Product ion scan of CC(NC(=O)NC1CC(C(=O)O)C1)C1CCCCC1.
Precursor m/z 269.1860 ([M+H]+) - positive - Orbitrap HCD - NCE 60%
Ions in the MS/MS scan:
strong (>30%): 70.0647 98.0596
medium (5-30%): 41.0384 43.0177 55.0176 55.0540 69.0695
weak (<5%): 43.0541 44.0493 53.0383 71.0488 81.0331 96.0439 99.0437 116.0702
